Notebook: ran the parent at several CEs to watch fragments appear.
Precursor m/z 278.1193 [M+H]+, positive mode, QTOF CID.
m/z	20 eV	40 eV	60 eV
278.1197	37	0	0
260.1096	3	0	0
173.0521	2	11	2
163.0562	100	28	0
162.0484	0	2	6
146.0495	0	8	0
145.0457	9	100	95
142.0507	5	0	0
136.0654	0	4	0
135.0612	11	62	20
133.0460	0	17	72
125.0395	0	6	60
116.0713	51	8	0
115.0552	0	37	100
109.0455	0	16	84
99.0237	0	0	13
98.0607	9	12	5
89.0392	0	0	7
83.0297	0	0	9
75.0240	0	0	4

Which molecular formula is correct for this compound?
C15H16FNO3
Inferred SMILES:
O=C(O)C1CCN(C(=O)C2CC2c2cccc(F)c2)C1
